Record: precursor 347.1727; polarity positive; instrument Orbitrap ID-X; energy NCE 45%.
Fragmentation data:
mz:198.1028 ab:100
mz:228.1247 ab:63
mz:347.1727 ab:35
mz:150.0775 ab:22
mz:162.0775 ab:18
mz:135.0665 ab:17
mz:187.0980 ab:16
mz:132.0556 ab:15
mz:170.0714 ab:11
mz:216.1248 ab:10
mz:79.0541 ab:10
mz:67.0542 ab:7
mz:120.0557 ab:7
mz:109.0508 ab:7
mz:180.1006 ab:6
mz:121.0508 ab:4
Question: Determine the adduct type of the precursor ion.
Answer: [M+H]+
Question: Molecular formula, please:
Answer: C18H18N8
Question: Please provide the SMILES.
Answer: Cc1nnc2c(N3CCC4CN(c5ccc(C#N)cn5)CC43)nccn12
